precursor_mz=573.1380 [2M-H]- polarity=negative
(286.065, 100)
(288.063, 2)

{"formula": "C13H15ClFNO3", "fragments": "286.065 C13H14ClFNO3-", "instrument": "Bruker timsTOF Pro 2", "collision_energy": "20 eV", "ccs": "225.9"}
